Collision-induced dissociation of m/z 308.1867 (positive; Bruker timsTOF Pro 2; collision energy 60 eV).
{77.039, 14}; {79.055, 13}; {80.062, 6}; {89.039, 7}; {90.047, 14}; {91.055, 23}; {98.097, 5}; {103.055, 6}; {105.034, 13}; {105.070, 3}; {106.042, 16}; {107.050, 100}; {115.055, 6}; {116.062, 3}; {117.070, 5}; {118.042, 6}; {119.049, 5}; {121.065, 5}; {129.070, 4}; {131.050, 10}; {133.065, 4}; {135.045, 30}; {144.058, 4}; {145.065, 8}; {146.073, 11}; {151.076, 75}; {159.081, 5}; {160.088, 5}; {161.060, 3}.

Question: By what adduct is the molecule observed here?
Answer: [M+H]+
Question: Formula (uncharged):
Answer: C17H25NO4
Question: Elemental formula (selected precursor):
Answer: C17H26NO4+
Question: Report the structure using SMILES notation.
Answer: c1(CCC2CCCCN2CC(=O)O)ccc(OC)c(OC)c1
Question: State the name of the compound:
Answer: 2-{2-[2-(3,4-dimethoxyphenyl)ethyl]piperidin-1-yl}acetic acid
